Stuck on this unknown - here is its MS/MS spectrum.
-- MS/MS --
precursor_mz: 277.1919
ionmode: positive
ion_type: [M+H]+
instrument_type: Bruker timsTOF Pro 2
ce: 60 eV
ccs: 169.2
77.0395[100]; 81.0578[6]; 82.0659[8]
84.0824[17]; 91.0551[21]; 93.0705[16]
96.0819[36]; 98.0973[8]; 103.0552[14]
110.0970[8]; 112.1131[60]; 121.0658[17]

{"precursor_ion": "C16H25N2O2+", "formula": "C16H24N2O2", "groups": "amide; secondary amine; benzene ring; piperidine", "smiles": "CC(Oc1ccccc1)C(=O)NCC1(C)CCNCC1"}
